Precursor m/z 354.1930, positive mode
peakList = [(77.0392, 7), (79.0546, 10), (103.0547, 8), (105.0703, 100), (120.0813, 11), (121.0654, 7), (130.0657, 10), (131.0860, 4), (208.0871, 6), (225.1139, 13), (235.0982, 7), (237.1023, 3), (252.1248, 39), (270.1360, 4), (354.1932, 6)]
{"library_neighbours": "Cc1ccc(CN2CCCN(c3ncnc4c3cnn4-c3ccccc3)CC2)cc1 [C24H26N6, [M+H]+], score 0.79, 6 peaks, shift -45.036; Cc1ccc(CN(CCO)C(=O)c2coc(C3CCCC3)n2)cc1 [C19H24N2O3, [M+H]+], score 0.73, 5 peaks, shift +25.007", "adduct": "[M+H]+", "formula": "C19H23N5O2", "precursor_ion": "C19H24N5O2+", "fragments": "252.1248 C14H14N5+; 130.0657 C9H8N+; 121.0654 C8H9O+; 120.0813 C8H10N+; 105.0703 C8H9+; 103.0547 C8H7+; 79.0546 C6H7+; 77.0392 C6H5+", "smiles": "Cn1cc2c(NCc3cccc(COC4CCOCC4)c3)ncnc2n1", "instrument": "Bruker timsTOF Pro 2", "collision_energy": "40 eV", "ccs": "181.2"}
